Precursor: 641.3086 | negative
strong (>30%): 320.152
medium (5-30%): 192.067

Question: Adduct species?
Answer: [2M-H]-
Question: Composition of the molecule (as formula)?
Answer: C17H23NO5
Question: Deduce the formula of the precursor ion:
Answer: C34H45N2O10-
Question: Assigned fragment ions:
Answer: 320.152 C17H22NO5-; 192.067 C10H10NO3-
Question: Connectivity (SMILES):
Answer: CC(C)C(C)(CC(=O)O)NC(=O)c1ccc2c(c1)OCCCO2
Question: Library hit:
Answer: 3-[(3,4-dihydro-2H-1,5-benzodioxepin-7-yl)formamido]-3,4-dimethylpentanoic acid
Question: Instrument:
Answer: Bruker timsTOF Pro 2
Question: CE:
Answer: 40 eV
Question: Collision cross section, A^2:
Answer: 242.9
